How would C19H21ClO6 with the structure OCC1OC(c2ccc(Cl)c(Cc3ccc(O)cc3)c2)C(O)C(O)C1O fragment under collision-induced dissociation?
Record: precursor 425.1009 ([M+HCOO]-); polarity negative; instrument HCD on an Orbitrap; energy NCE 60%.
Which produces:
44.998 59
71.014 5 C3H3O2-
231.058 100 C14H12ClO-
259.053 7 C15H12ClO2-
273.068 7 C16H14ClO2-
289.064 12 C16H14ClO3-
301.065 6 C17H14ClO3-
